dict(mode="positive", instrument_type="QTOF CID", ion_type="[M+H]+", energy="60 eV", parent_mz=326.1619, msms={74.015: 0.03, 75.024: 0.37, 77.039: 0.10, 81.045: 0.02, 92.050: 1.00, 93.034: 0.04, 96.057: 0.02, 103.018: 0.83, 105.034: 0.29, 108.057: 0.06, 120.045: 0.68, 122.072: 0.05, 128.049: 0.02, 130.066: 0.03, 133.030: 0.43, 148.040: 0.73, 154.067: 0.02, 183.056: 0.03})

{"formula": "C17H19N5O2", "smiles": "NC(=O)c1cccc(C(=O)N2CCCN(c3cccnn3)CC2)c1"}
